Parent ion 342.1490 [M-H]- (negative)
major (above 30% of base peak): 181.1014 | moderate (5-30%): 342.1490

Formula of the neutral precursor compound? C23H21NO2. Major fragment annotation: 181.1014 C14H13-. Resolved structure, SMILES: CC(=O)c1cccc(NC(=O)C(C)(c2ccccc2)c2ccccc2)c1. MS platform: Orbitrap ID-X. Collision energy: NCE 20.
